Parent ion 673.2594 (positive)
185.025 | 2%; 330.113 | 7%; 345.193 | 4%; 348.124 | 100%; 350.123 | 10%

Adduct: [2M+Na]+
Formula: C16H23NO4S
Fragments: 348.124 C16H23NNaO4S+; 330.113 C16H21NNaO3S+
Name: 1-(8-hydroxy-4-methyl-1,2,3,4-tetrahydroquinolin-1-yl)-2-(2-methylpropanesulfonyl)ethan-1-one
Smiles: CC(C)CS(=O)(=O)CC(=O)N1CCC(C)c2cccc(O)c21
Instrument: Bruker timsTOF Pro 2
Collision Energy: stepped 20/40/60 eV
Ccs: 260.1
